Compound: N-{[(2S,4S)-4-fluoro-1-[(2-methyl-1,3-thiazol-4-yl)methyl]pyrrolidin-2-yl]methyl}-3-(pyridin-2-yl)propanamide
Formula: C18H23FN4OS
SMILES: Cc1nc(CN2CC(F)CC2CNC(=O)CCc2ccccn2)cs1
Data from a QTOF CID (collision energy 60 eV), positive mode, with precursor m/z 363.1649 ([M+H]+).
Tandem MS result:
106.0656, 100
134.0603, 47
112.0219, 18
78.0344, 12
70.9954, 12
CCS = 183.6
